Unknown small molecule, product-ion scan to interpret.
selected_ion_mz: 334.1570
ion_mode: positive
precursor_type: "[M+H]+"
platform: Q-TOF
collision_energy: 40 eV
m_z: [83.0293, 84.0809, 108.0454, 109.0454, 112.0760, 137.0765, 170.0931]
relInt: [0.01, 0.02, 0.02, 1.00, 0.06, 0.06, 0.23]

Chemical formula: C17H20FN3O3
Molecule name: 5-{1-[3-(2-fluorophenyl)-2-methylpropanoyl]piperidin-4-yl}-2,3-dihydro-1,3,4-oxadiazol-2-one
SMILES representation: CC(Cc1ccccc1F)C(=O)N1CCC(c2n[nH]c(=O)o2)CC1
